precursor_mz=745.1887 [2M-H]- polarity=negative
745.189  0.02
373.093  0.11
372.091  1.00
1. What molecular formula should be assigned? C19H19NO5S
2. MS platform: Bruker timsTOF Pro 2
3. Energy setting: 20 eV
4. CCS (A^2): 250.9
